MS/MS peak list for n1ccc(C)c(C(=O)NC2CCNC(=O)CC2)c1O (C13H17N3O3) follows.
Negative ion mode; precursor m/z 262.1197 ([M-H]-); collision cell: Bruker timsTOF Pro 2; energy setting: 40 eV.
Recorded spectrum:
108.0459 (100), 127.0877 (7), 133.0412 (6), 134.0254 (7), 262.1193 (7)
CCS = 162.0
